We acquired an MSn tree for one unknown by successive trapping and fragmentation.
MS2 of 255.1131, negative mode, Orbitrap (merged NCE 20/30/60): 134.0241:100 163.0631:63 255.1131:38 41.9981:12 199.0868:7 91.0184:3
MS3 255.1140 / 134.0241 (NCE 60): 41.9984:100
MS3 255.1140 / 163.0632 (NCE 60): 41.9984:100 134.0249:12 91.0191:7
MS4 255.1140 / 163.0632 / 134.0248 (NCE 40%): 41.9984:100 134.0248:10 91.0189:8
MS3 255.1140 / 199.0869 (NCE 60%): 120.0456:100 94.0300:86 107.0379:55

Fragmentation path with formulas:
C15H15N2O2-, minus C8H11N gives C7H4NO2-
C15H15N2O2-, minus C6H6N gives C9H9NO2-, minus C2H5 gives C7H4NO2-
C15H15N2O2-, minus C3H4O gives C12H11N2O-
1. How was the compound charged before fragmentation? [M-H]-
2. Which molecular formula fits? C15H16N2O2
3. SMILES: c1ccncc1COc1cccc(NC(=O)CC)c1
